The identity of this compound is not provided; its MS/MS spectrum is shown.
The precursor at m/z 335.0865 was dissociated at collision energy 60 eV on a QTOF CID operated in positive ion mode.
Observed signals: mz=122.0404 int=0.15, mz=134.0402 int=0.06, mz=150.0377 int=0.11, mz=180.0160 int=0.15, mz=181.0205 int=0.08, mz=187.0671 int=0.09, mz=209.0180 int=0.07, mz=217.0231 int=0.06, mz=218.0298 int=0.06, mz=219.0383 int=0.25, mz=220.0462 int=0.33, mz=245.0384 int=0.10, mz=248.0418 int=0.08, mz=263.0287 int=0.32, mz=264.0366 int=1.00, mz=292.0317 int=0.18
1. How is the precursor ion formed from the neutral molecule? [M+H]+
2. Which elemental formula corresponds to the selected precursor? C16H16FN2O3S+
3. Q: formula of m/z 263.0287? C12H8FN2O2S+
4. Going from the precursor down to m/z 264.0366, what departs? C4H7O
5. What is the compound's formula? C16H15FN2O3S
6. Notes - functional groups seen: ester, methoxy, benzene ring, imidazole, thiazole, aryl fluoride
7. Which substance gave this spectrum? ethyl 6-(3-fluoro-4-methoxyphenyl)-3-methylimidazo[2,1-b][1,3]thiazole-2-carboxylate
8. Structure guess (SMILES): O(CC)C(=O)c1sc2nc(-c3ccc(OC)c(F)c3)cn2c1C
